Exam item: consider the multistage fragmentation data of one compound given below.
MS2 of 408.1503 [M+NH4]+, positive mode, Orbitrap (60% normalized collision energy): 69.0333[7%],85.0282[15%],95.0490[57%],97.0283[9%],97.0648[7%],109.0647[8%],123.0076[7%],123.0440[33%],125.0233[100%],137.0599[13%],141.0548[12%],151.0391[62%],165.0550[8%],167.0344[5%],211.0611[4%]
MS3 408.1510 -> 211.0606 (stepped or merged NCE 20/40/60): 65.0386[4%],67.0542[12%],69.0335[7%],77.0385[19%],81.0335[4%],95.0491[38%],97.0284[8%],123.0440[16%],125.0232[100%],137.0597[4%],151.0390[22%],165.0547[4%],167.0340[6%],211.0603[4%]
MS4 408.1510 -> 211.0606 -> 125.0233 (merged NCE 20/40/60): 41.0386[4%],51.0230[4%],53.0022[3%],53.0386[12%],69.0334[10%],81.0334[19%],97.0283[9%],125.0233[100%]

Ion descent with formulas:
C16H26NO11+ -(C6H15NO6)-> C10H11O5+ -(C4H6O2)-> C6H5O3+
Question: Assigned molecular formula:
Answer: C16H22O11
Question: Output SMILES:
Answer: CC1OC(=O)CC2C(C(=O)O)=COC(OC3OC(CO)C(O)C(O)C3O)C12
Question: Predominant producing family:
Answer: Oleaceae
